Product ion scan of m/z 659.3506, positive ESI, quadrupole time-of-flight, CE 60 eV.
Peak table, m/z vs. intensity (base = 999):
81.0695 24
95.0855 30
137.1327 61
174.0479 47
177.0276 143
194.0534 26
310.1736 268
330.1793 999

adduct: [2M+H]+
formula: C16H22F3N3O
fragments: 330.1793 C16H23F3N3O+; 137.1327 C10H17+; 95.0855 C7H11+
rdbe: 6
smiles: Cn1ncc(C(=O)N2CC3(C)CC2CC(C)(C)C3)c1C(F)(F)F
